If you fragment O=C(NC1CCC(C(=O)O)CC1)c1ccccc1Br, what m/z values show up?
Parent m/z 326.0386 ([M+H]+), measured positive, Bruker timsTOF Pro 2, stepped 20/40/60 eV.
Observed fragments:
182.944, 100 C7H4BrO+ | 154.950, 30 C6H4Br+ | 326.039, 9 C14H17BrNO3+ | 199.970, 6 C7H7BrNO+ | 81.071, 3 C6H9+ | 308.028, 3 C14H15BrNO2+
